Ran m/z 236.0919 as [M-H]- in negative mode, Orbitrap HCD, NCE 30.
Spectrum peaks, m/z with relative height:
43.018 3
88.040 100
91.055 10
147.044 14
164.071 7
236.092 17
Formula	C12H15NO4
Class	Organic acids and derivatives > Carboxylic acids and derivatives
Name	N-lactoyl-phenylalanine
Smiles	CC(O)C(=O)NC(Cc1ccccc1)C(=O)O
Reported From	Mus musculus, Homo sapiens, Equus ferus, Equus caballus
